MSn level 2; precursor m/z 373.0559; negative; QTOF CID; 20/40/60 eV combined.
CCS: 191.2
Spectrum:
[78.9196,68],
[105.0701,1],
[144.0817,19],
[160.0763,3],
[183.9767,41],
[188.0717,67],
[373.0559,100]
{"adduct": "[M-H]-", "formula": "C18H19BrN2O2", "smiles": "Cc1ccc(C(=O)NCC(=O)Nc2ccc(Br)c(C)c2)cc1C", "name": "N-(4-bromo-3-methylphenyl)-2-[(3,4-dimethylphenyl)formamido]acetamide"}
